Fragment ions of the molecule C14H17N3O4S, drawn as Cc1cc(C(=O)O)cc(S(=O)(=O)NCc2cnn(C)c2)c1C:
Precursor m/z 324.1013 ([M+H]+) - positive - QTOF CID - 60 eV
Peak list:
peak_mz	INTENSITY	annotation
95.061	100	C5H7N2+
110.072	22	C5H8N3+
77.039	14	C6H5+
83.061	13	C4H7N2+
121.065	9	C8H9O+
96.056	8	C4H6N3+
103.055	8	C8H7+
91.055	7	C7H7+
149.060	7	C9H9O2+
68.050	5
79.055	4
69.045	3	C3H5N2+
